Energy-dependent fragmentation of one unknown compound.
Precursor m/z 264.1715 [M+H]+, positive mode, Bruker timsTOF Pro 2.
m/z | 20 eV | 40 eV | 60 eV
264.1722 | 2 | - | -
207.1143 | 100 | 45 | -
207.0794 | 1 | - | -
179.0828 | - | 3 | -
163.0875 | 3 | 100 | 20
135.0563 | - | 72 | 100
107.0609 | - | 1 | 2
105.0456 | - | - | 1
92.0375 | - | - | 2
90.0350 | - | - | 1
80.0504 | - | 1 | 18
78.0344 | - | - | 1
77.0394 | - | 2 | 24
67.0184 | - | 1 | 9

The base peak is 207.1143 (C11H15N2O2+) when the collision energy is low and 135.0563 (C7H7N2O+) when it is high.
Identify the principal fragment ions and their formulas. 207.1143 C11H15N2O2+; 163.0875 C9H11N2O+; 135.0563 C7H7N2O+. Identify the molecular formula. C14H21N3O2. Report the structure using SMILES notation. CCn1nc(C(=O)NC2CC2)c2c1C(C)OC(C)C2.
